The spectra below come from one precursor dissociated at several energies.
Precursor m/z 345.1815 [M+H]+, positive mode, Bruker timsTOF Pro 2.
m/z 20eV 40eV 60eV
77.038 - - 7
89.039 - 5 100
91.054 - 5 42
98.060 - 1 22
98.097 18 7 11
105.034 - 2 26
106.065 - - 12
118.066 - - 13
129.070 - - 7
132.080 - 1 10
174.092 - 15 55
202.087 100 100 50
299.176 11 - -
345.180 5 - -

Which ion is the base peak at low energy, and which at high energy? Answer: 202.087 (C12H12NO2+) and 89.039 (C7H5+), respectively.
1. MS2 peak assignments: 299.176 C18H23N2O2+, 202.087 C12H12NO2+, 174.092 C11H12NO+, 132.080 C9H10N+, 118.066 C8H8N+, 106.065 C7H8N+, 105.034 C7H5O+, 98.097 C6H12N+
2. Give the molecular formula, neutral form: C19H24N2O4
3. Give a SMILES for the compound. C1CCCC(NC(=O)c2ccc(CN3CCCC3=O)cc2)(C(=O)O)C1
